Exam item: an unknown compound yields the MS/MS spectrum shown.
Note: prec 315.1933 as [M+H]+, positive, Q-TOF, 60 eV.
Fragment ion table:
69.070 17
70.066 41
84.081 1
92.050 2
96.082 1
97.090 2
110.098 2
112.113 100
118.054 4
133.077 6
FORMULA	C16H22N6O
SMILES	C(=O)(CN1CCC(C)CC1)Nc1cccc(-c2nnnn2C)c1
NAME	N-[3-(1-methyl-1H-1,2,3,4-tetrazol-5-yl)phenyl]-2-(4-methylpiperidin-1-yl)acetamide
